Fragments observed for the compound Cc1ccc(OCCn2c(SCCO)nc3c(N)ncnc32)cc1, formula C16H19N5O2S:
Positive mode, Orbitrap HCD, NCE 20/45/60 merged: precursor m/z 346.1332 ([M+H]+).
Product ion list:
(135.0804, 3) (167.0262, 6) (168.0341, 7) (180.0341, 4) (194.0497, 65) (212.0604, 7) (302.1076, 4) (346.1332, 100)
